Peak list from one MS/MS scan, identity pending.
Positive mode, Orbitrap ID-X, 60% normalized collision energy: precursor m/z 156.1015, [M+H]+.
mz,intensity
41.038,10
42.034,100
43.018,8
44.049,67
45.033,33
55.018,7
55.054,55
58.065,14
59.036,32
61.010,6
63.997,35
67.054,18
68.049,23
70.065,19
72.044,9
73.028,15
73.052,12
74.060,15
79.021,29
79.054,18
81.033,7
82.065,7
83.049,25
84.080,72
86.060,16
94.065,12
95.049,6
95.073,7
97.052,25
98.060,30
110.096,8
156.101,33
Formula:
C8H13NO2
Structural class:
Oxazinanes / Morpholines
Structure, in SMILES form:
CN1C2CC(O)CC1C1OC12
What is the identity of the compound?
Scopine
Taxonomic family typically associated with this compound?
Solanaceae
